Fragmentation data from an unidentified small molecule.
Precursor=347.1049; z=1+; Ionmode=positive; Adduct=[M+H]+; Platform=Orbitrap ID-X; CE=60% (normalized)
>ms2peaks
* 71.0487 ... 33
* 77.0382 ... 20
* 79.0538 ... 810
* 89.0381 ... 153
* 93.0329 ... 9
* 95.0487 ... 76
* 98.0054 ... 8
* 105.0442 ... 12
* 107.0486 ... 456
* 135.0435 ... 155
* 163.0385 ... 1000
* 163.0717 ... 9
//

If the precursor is [M+H]+, then M = 347.1049 - 1.0073 = 346.0976 Da.
formula_candidates=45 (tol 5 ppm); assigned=C17H18N2O4S; error=-3.2 ppm; rdbe=10
So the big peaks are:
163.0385 C9H7O3+, loss of C8H12N2OS
135.0435 C8H7O2+, loss of C9H12N2O2S
107.0486 C7H7O+, loss of C10H12N2O3S
89.0381 C7H5+, loss of C10H14N2O4S
79.0538 C6H7+, loss of C11H12N2O4S
71.0487 C4H7O+, loss of C13H12N2O3S
Which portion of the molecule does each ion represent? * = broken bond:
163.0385 *C(=O)c1cccc(CC(=O)O)c1
135.0435 *c1cccc(CC(=O)O)c1
107.0486 *C(=O)c1cccc(*)c1
89.0381 *Cc1cccc(*)c1
The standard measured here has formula C17H18N2O4S and structure O=C(O)Cc1cccc(C(=O)Nc2ncc(CC3CCCO3)s2)c1.
